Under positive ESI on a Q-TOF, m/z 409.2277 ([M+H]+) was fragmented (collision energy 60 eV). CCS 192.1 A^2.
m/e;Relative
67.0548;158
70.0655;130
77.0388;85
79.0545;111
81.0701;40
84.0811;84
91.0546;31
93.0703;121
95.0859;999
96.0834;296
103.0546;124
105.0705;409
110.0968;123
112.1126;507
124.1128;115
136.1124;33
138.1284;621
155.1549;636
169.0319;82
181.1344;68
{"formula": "C20H32N4O3S", "name": "N-{1-[3-(dimethylsulfamoyl)phenyl]ethyl}-8-methyl-1,8-diazaspiro[4.5]decane-1-carboxamide", "smiles": "CC(NC(=O)N1CCCC12CCN(C)CC2)c1cccc(S(=O)(=O)N(C)C)c1"}
